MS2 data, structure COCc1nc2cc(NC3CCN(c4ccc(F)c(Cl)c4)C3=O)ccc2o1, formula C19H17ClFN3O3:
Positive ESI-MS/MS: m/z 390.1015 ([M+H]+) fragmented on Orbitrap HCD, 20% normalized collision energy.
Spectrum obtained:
strong (>30%): 205.0972 [C11H13N2O2+] 358.0748 [C18H14ClFN3O2+]
medium (5-30%): 173.0711 [C10H9N2O+] 390.1010 [C19H18ClFN3O3+]
weak (<5%): 158.0169 [C7H6ClFN+] 159.0552 [C9H7N2O+] 178.0738 185.0711 [C11H9N2O+]
